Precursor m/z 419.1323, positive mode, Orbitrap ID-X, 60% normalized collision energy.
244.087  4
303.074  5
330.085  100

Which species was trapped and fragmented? [M+H]+. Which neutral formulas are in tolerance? C17H22Cl2F2N6 (-0.2 ppm), C20H17F3N4O3 (-0.6 ppm), C24H25Cl2FO (-3.9 ppm); 106 CHNOPSFCl formulas within 5 ppm. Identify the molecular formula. C20H17F3N4O3. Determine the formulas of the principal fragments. 330.085 C17H11F3N3O+; 244.087 C16H10N3+. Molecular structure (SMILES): O=C(NCCO)c1cccc(-c2cc(Nc3ccc(OC(F)(F)F)cc3)ncn2)c1. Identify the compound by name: GNF-5.
